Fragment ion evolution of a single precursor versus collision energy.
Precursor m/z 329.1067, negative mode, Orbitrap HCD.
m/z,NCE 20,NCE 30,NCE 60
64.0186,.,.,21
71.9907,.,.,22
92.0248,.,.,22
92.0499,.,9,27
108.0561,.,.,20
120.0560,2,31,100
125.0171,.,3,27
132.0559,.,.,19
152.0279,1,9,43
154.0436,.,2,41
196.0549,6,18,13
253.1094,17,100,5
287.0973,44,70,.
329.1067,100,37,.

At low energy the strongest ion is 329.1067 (C16H17N4O2S-), but at high energy 120.0560 (C6H6N3-) outgrows it.
Q: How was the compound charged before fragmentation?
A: [M-H]-
Q: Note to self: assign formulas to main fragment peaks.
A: 287.0973 C14H15N4OS-; 253.1094 C14H13N4O-; 196.0549 C8H10N3OS-; 154.0436 C6H8N3S-; 152.0279 C6H6N3S-; 132.0559 C7H6N3-; 125.0171 C5H5N2S-; 120.0560 C6H6N3-
Q: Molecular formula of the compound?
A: C16H18N4O2S
Q: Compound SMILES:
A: CC(=O)Nc1c2c(nn1CC(=O)NCc1ccccc1)CSC2
